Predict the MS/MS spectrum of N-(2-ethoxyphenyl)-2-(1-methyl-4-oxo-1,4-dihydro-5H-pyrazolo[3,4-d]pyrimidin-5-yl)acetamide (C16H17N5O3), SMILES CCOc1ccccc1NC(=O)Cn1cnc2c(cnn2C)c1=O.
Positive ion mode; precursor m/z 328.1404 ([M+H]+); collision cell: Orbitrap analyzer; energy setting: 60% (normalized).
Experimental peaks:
131.0604 | 3
132.0679 | 5
133.0507 | 91 "C6H5N4+"
134.0348 | 8 "C6H4N3O+"
136.0504 | 5
151.0613 | 89 "C6H7N4O+"
163.0614 | 97 "C7H7N4O+"
164.0691 | 3 "C7H8N4O+"
172.0868 | 3
181.0720 | 100
191.0564 | 6 "C8H7N4O2+"
